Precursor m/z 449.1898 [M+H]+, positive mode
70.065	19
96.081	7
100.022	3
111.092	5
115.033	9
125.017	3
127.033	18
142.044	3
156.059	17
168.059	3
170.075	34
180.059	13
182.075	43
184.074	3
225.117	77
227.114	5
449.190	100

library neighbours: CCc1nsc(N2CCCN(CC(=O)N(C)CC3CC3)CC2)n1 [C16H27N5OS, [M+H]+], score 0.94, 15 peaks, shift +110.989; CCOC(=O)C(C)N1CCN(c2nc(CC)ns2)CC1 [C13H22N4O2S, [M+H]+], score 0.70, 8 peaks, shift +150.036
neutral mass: 448.1812
candidate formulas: C17H37ClN2O5S2 (-1.6 ppm), C18H32N4O5S2 (+2.5 ppm), C21H29ClN6OS (+2.9 ppm), C16H23F3N8O4 (+6.9 ppm), C12H26F6N6O5 (-9.7 ppm); 209 CHNOPSFCl formulas within 10 ppm
formula: C21H29ClN6OS
smiles: CCc1nsc(N2CCCN(CC(=O)N3CCN(c4cccc(Cl)c4)CC3)CC2)n1
instrument: Bruker timsTOF Pro 2
collision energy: 20/40/60 eV combined
ccs: 211.1
